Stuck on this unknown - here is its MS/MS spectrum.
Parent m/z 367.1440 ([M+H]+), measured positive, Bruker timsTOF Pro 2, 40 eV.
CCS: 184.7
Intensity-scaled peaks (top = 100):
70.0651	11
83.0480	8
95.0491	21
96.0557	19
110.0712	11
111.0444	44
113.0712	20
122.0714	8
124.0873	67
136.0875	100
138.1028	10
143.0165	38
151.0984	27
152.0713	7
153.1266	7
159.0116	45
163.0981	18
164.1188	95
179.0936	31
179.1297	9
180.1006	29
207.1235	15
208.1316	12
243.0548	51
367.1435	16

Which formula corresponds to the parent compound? C16H22N4O4S. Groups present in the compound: lactam; sulfonamide; furan; pyrazole. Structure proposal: CCn1nccc1N1CCCC(NS(=O)(=O)c2cc(C)oc2C)C1=O.
